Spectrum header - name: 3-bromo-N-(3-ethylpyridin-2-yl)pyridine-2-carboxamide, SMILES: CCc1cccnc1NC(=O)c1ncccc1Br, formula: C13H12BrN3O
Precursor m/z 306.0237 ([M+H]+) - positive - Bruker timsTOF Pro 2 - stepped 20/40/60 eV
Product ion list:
Peak m/z;norm. int.;Annotation
76.019;6;C5H2N+
78.035;2;C5H4N+
106.066;13;C7H8N+
128.934;2;
131.061;4;C8H7N2+
149.072;13;C8H9N2O+
155.945;100;C5H3BrN+
157.961;20;C5H5BrN+
173.956;5;
183.080;2;
183.940;21;C6H3BrNO+
226.098;33;C13H12N3O+
288.013;9;C13H11BrN3+
306.024;66;C13H13BrN3O+
